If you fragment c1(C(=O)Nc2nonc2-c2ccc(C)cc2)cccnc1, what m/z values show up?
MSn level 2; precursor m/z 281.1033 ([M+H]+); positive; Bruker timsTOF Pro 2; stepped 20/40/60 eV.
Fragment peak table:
# Large
148.0515
# Medium
78.0343 [C5H4N+] 79.0420 [C5H5N+] 103.0299 [C6H3N2+] 105.0456 [C6H5N2+] 131.0247 134.0484 281.1038 [C15H13N4O2+]
